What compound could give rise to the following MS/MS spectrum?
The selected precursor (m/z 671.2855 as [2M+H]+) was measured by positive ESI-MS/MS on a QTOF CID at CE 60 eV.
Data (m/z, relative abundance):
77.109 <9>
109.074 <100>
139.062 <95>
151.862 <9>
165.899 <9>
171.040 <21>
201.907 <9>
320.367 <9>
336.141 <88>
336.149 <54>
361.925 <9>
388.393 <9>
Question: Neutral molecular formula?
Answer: C17H22ClN3O2
Question: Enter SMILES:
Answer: COCC(c1ccc(Cl)cc1)N(C)C(=O)Cc1c(C)n[nH]c1C
